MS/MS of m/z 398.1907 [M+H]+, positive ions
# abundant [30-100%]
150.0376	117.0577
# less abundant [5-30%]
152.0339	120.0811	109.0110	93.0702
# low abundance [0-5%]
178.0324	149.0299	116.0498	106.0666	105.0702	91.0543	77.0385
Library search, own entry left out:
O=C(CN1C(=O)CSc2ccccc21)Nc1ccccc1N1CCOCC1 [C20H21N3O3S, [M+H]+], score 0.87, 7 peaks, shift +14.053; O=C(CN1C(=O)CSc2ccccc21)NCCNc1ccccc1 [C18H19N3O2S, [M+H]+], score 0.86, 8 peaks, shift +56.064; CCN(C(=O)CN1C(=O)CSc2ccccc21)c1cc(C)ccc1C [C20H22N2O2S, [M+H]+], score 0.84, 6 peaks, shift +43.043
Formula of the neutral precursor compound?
C22H27N3O2S
Determine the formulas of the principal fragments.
150.0376 C8H8NS+, 120.0811 C8H10N+, 117.0577 C8H7N+, 109.0110 C6H5S+, 93.0702 C7H9+
Compound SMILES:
CCN(CC)Cc1ccccc1CNC(=O)CN1C(=O)CSc2ccccc21
MS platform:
Bruker timsTOF Pro 2
Energy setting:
60 eV
CCS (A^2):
189.6
